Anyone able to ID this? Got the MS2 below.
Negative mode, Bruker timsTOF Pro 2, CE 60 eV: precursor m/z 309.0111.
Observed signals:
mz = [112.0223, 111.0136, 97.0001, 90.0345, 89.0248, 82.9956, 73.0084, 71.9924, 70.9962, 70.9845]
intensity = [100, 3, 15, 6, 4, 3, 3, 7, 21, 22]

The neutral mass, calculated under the [M-H]- assumption, is 309.0111 + 1.0073 = 310.0184 Da.
Formula: C13H11ClN2O3S, +1.6 ppm, RDBE 9 (one of 92 candidates at 10 ppm).
Explaining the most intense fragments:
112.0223 C5H6NS-, loss of C8H4ClNO3
97.0001 C4H3NS-, loss of C9H7ClNO3
90.0345 C6H4N-, loss of C7H6ClNO3S
82.9956 C4H3S-, loss of C9H7ClN2O3
Assign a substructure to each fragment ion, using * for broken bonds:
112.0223 *Cc1csc(C)n1
97.0001 *c1csc(C)n1
Result: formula C13H11ClN2O3S, SMILES Cc1nc(CC(=O)Nc2cc(Cl)cc(C(=O)O)c2)cs1
